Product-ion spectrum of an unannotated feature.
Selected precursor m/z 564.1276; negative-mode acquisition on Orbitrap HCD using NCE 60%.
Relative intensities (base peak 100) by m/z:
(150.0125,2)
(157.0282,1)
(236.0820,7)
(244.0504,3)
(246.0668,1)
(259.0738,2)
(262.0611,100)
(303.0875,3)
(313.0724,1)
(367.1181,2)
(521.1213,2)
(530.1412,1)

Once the [M-H]- adduct is accounted for, M = 564.1276 + 1.0073 = 565.1349 Da.
Only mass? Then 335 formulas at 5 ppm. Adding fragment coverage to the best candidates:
C27H25FN5O4PS 0.0 ppm, 100%
C21H33ClN5O5PS2 -0.1 ppm, 100%
C22H33Cl2N5O4S2 -0.4 ppm, 100%
C28H24F5NO4S +0.5 ppm, 100%
C29H23N7O2S2 -1.0 ppm, 100%
Tie-break: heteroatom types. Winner C29H23N7O2S2 (-1.0 ppm, RDBE 22); runner-up C22H33Cl2N5O4S2 needs more element kinds.
Product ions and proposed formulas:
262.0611 C15H8N3O2-, loss of C14H14N4S2
236.0820 C14H10N3O-, loss of C15H12N4OS2
Cleaved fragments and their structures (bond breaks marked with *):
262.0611 *C(=O)Nc1nc2ccc(C(=O)c3ccccc3)cc2[nH]1
236.0820 *Nc1nc2ccc(C(=O)c3ccccc3)cc2[nH]1
In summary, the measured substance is O=C(c1ccccc1)c1ccc2nc(NC(=O)c3csc(C4CCN(c5ncnc6ccsc56)CC4)n3)[nH]c2c1, of composition C29H23N7O2S2.
